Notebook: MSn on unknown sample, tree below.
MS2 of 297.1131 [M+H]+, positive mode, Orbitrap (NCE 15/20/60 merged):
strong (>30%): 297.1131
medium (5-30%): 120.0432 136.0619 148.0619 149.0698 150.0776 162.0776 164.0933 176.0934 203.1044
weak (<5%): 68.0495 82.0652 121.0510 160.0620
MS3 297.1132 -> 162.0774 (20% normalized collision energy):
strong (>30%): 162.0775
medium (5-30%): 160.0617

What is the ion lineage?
C11H17N6O2S+ -(C4H9NO2S)-> C7H8N5+
- Deduce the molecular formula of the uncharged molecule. C11H16N6O2S
- Output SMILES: CC1CN(c2ncnc3nc[nH]c23)CCN1S(C)(=O)=O
- Which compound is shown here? 6-[(3S)-4-methanesulfonyl-3-methylpiperazin-1-yl]-7H-purine
